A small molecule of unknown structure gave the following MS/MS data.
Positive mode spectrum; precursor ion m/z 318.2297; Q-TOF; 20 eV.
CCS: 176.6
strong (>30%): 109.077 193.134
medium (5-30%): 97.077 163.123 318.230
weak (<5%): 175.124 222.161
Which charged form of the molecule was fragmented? [M+H]+. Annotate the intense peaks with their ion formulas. 193.134 C11H17N2O+; 109.077 C6H9N2+; 97.077 C5H9N2+. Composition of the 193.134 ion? C11H17N2O+. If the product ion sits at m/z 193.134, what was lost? C6H11N3. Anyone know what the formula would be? C17H27N5O. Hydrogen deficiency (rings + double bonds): 7. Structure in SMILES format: c1nn(CC)cc1CNC(c1nccn1CC)C1CCOCC1. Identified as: [(1-ethyl-1H-imidazol-2-yl)(oxan-4-yl)methyl][(1-ethyl-1H-pyrazol-4-yl)methyl]amine.
